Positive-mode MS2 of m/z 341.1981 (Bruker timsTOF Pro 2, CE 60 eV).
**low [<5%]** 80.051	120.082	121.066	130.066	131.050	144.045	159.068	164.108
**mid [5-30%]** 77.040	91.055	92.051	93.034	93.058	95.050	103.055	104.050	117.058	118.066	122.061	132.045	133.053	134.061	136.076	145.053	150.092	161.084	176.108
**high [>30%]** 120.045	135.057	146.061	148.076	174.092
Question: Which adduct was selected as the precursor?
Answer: [M+H]+
Question: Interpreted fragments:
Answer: 148.076 C9H10NO+; 146.061 C9H8NO+; 120.045 C7H6NO+
Question: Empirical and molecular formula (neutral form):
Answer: C19H24N4O2
Question: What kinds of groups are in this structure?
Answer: aniline nitrogen; urea; benzene ring; pyridine
Question: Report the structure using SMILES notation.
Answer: CCN1CC(CN(C)C(=O)NCc2cccnc2)Oc2ccccc21
